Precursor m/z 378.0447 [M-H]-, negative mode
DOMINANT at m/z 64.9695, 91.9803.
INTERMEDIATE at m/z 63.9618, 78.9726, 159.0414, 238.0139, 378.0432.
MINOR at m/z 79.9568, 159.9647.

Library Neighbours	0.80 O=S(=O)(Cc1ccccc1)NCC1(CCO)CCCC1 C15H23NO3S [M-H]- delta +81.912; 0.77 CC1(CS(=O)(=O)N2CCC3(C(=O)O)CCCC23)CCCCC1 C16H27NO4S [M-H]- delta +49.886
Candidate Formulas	C10H9ClF3N9O2 (0.0 ppm), C15H16F3NO3S2 (-1.0 ppm), C11H20Cl2FN3O4S (-4.2 ppm), C14H16Cl2FN3O4 (+4.7 ppm); 80 CHNOPSFCl formulas within 5 ppm
Formula	C15H16F3NO3S2
Fragments	79.9568 O3S-; 63.9618 O2S-
Smiles	COC(CNS(=O)(=O)Cc1ccc(C(F)(F)F)cc1)c1ccsc1
Instrument	Orbitrap ID-X
Collision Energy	30% (normalized)
